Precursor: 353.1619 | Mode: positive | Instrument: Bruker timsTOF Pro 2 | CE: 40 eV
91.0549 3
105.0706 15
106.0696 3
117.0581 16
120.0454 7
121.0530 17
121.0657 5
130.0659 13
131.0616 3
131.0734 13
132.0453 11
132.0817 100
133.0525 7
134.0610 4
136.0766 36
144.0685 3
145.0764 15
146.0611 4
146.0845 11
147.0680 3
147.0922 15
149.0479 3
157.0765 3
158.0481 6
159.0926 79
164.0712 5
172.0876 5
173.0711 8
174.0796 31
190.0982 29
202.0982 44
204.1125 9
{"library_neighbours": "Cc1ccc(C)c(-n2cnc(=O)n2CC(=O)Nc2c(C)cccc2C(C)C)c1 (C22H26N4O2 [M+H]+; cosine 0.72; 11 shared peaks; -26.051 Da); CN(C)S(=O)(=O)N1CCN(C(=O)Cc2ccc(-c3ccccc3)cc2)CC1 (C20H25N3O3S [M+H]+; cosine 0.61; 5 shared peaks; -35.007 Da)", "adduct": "[M+H]+", "formula": "C19H20N4O3", "fragments": "202.0982 C11H12N3O+; 190.0982 C10H12N3O+; 136.0766 C8H10NO+; 117.0581 C8H7N+; 105.0706 C8H9+", "groups": "amide, methoxy, benzene ring", "smiles": "COc1ccccc1NC(=O)Cn1c(=O)ncn1-c1cc(C)ccc1C"}
